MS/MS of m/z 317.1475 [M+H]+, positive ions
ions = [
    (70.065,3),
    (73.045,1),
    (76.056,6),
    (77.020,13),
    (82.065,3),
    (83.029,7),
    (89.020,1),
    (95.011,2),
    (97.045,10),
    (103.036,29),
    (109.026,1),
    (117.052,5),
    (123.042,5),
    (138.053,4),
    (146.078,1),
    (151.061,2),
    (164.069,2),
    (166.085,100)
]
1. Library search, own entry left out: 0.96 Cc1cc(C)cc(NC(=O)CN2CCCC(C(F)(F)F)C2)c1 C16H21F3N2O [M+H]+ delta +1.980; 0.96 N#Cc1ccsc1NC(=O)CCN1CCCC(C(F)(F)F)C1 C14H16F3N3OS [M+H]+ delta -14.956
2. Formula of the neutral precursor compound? C15H19F3N2O2
3. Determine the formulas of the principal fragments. 166.085 C7H11F3N+, 138.053 C5H7F3N+, 123.042 C5H6F3+, 117.052 C6H7F2+, 103.036 C5H5F2+, 97.045 C6H6F+, 83.029 C5H4F+, 77.020 C3H3F2+
4. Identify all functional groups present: amide; methoxy; tertiary amine; benzene ring; piperidine; trifluoromethyl
5. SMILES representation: COc1cccc(NC(=O)CN2CCCC(C(F)(F)F)C2)c1
6. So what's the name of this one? N-(3-methoxyphenyl)-2-[3-(trifluoromethyl)piperidin-1-yl]acetamide
7. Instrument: Bruker timsTOF Pro 2
8. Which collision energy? 60 eV
9. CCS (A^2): 172.6
